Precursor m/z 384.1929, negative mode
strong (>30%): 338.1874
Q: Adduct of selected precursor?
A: [M+HCOO]-
Q: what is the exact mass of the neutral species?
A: 339.1947
Q: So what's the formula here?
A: C20H25N3O2
Q: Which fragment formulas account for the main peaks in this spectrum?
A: 338.1874 C20H24N3O2-
Q: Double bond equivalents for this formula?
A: 10
Q: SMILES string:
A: CCc1ccc(NC(=O)c2ccc(=O)n(CCN3CCCC3)c2)cc1
Q: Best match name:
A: N-(4-ETHYLPHENYL)-6-OXO-1-[2-(PYRROLIDIN-1-YL)ETHYL]-1,6-DIHYDROPYRIDINE-3-CARBOXAMIDE
Q: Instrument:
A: Orbitrap ID-X
Q: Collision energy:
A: 15% (normalized)
